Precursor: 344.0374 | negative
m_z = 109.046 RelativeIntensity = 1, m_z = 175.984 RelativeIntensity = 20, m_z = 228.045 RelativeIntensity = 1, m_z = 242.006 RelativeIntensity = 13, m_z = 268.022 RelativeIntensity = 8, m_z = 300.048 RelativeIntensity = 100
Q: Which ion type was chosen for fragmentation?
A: [M-H]-
Q: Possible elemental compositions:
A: C12H15N3O5S2 (-1.8 ppm), C8H8F5N7OS (+4.5 ppm), C8H14F2N5O4PS (-7.4 ppm), C18H16ClNS2 (+9.9 ppm); 110 CHNOPSFCl formulas within 10 ppm
Q: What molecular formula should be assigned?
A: C12H15N3O5S2
Q: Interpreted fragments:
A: 300.048 C11H14N3O3S2-; 268.022 C10H10N3O2S2-; 242.006 C8H8N3O2S2-; 175.984 C5H6NO2S2-
Q: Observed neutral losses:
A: CO2 (carbon dioxide) to 300.048
Q: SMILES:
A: COCCn1ccc(NS(=O)(=O)c2cc(C)c(C(=O)O)s2)n1
Q: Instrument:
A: Bruker timsTOF Pro 2
Q: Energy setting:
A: 20 eV
Q: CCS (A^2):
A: 250.9
